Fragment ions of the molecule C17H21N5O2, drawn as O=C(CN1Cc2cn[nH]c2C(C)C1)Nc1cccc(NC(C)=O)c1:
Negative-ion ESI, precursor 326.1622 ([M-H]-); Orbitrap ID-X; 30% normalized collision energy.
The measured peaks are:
284.1510 100
206.0927 76
326.1614 75
149.0714 73
176.0822 58
175.0506 45
107.0610 44
218.0927 35
164.0822 23
150.1030 18
148.0873 8
161.0716 5
136.0874 5
161.0584 5
133.0400 5
216.0775 3
109.0767 2
